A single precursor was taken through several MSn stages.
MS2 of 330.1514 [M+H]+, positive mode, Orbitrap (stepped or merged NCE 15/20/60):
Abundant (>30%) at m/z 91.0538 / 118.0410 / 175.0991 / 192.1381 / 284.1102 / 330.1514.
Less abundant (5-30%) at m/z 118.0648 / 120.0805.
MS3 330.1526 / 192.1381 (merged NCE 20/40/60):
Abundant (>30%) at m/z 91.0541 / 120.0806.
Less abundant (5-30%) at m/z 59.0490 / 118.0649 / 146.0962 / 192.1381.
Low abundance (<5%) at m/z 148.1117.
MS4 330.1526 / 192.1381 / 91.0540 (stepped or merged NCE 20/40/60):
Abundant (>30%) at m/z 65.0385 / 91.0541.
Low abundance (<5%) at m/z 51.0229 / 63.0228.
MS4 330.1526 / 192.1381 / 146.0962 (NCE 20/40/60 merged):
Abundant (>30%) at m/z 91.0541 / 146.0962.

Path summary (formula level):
C19H24NO2S+, minus C7H6OS gives C12H18NO+, minus C5H11NO gives C7H7+
C19H24NO2S+, minus C7H6OS gives C12H18NO+, minus C2H6O gives C10H12N+
Q: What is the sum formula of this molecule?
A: C19H23NO2S
Q: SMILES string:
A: CCOCCCNC(=O)C(Sc1ccccc1)c1ccccc1
